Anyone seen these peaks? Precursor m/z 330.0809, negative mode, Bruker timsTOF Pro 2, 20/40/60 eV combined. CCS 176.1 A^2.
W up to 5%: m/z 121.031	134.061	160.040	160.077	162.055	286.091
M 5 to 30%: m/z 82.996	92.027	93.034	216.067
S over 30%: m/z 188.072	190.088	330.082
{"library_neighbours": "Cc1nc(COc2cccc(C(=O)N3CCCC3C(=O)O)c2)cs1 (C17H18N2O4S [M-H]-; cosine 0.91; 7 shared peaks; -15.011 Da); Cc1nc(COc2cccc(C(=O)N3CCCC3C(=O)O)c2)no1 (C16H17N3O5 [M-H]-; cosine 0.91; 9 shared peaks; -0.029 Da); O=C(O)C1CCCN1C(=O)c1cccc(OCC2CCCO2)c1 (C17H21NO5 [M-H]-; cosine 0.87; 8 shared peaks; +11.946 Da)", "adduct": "[M-H]-", "neutral_mass": "331.0878", "formula": "C17H17NO4S", "fragments": "216.067 C12H10NO3-; 190.088 C11H12NO2-; 188.072 C11H10NO2-; 160.040 C9H6NO2-; 93.034 C6H5O-; 92.027 C6H4O-; 82.996 C4H3S-", "smiles": "O=C(O)C1CCCN1C(=O)c1cccc(OCc2cccs2)c1"}
